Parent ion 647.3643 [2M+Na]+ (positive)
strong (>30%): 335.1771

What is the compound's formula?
C16H28N2O2S
Which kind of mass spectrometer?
Bruker timsTOF Pro 2
CE:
stepped 20/40/60 eV
CCS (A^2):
260.0
